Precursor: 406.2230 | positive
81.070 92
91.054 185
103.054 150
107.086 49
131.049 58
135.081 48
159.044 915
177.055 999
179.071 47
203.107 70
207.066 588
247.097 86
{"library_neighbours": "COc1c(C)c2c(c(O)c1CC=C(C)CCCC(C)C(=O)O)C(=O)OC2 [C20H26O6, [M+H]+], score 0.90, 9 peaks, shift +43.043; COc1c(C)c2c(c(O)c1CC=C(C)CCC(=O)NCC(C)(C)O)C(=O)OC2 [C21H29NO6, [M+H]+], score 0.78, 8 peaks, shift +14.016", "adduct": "[M+NH4]+", "formula": "C22H28O6", "precursor_ion": "C22H32NO6+", "fragments": "207.066 C11H11O4+; 177.055 C10H9O3+; 159.044 C10H7O2+", "diagnostic_ions": "91.054 = benzyl/tropylium", "smiles": "COc1c(C)c2c(c(O)c1CC=C(C)CCC=C(C)CCC(=O)O)C(=O)OC2", "name": "Mycophenolic acid IV", "instrument": "Orbitrap ID-X", "collision_energy": "NCE 60"}
